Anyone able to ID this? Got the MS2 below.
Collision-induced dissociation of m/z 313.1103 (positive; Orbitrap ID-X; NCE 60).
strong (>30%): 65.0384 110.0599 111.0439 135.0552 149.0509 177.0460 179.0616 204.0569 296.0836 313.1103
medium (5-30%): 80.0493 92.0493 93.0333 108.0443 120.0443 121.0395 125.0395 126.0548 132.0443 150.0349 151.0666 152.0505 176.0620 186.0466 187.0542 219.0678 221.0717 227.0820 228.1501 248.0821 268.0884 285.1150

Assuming [M+H]+, what neutral mass results? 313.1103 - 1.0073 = 312.1030 Da.
Of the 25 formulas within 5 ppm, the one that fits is C16H13FN4O2 (+2.5 ppm, RDBE 12).
Fragment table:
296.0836 C16H11FN3O2+, loss of ammonia (H3N)
204.0569 C10H7FN3O+, loss of C6H7NO
176.0620 C9H7FN3+, loss of C7H7NO2
110.0599 C6H8NO+, loss of C10H6FN3O
108.0443 C6H6NO+, loss of C10H8FN3O
93.0333 C6H5O+, loss of C10H9FN4O
92.0493 C6H6N+, loss of C10H8FN3O2
80.0493 C5H6N+, loss of C11H8FN3O2
65.0384 C5H5+, loss of C11H9FN4O2
All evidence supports C16H13FN4O2 with the connectivity Oc1cccc(Nc2ncc(F)c(Nc3cccc(O)c3)n2)c1.
